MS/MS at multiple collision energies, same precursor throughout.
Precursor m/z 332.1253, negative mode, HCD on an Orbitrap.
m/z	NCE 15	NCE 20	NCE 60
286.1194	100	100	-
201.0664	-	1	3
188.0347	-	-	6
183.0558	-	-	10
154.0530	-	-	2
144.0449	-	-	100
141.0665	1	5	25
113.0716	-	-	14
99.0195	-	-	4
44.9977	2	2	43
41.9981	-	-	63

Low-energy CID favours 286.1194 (C15H16N3O3-), whereas high-energy CID favours 144.0449 (C9H6NO-).
adduct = [M+HCOO]-
formula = C15H17N3O3
smiles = CC(C)NC(=O)CNC(=O)c1ccnc(-c2ccco2)c1
